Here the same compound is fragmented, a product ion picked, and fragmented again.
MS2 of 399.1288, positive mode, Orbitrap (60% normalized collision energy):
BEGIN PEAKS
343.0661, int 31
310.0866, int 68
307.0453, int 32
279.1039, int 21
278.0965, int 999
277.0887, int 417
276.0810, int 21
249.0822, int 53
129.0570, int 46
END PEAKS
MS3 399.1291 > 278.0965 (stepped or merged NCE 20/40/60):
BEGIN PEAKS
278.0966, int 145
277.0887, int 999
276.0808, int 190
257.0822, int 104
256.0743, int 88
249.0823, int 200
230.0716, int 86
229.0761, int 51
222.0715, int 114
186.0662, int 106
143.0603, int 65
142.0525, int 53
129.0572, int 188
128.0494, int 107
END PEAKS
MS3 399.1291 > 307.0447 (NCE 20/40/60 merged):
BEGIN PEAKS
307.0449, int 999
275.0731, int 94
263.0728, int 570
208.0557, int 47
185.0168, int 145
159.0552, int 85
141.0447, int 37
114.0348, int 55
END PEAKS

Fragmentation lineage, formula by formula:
C20H20FN4O2S+ -(C4H12O2)-> C16H8FN4S+
Adduct: [M+H]+
Formula: C20H19FN4O2S
Class: Organoheterocyclic compounds > Quinolines and derivatives > Aminoquinolines and derivatives
Smiles: CC(C)(C)S(=O)(=O)c1ccc2nccc(Nc3n[nH]c4ccc(F)cc34)c2c1
